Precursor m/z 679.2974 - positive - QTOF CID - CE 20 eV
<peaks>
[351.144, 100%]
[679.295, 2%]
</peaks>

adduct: [2M+Na]+
neutral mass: 328.1535
formula: C17H20N4O3
